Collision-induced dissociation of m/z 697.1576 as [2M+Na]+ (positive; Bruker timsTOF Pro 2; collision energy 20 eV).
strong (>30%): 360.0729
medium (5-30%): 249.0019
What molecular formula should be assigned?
C15H16ClN3O4
